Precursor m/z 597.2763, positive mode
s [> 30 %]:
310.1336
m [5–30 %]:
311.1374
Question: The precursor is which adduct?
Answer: [2M+Na]+
Question: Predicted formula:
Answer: C16H18FN3O
Question: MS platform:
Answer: Bruker timsTOF Pro 2
Question: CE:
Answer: 20/40/60 eV combined
Question: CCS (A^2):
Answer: 244.6
